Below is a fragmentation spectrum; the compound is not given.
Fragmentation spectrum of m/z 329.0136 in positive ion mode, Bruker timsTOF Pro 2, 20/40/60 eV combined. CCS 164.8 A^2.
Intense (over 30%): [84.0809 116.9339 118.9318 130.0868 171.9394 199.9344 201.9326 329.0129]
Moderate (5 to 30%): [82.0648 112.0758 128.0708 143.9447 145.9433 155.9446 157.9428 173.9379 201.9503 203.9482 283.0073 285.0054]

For [M+H]+ the neutral molecule weighs 329.0136 - 1.0073 = 328.0063.
Elemental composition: C12H13BrN2O4, +1.4 ppm, RDBE 7.
Major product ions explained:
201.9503 C6H5BrNO2+, loss of C6H9NO2
199.9344 C6H3BrNO2+, loss of C6H11NO2
171.9394 C5H3BrNO+, loss of C7H11NO3
130.0868 C6H12NO2+, loss of C6H2BrNO2
84.0809 C5H10N+, loss of C7H4BrNO4
Interpreted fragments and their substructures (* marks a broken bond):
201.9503 *C(=O)c1c[nH]c(=O)c(Br)c1
199.9344 *C(=O)c1c[nH]c(=O)c(Br)c1
171.9394 *c1c[nH]c(=O)c(Br)c1
130.0868 *N1CCC(C)(C(=O)O)C1
In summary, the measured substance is CC1(C(=O)O)CCN(C(=O)c2c[nH]c(=O)c(Br)c2)C1, of composition C12H13BrN2O4.
